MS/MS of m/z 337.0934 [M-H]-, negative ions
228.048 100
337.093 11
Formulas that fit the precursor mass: C18H15FN4S (+1.6 ppm), C17H14N4O4 (-2.5 ppm), C8H13F3N10S (+2.8 ppm), C12H22F4O2S2 (+2.8 ppm), C14H23FO4S2 (-4.4 ppm); 41 CHNOPSFCl formulas within 5 ppm. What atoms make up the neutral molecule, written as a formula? C18H15FN4S. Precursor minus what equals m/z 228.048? C7H6F. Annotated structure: Cn1c(SCc2ccc(F)cc2)nnc1-c1c[nH]c2ccccc12. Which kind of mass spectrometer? Orbitrap ID-X. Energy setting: NCE 15%.
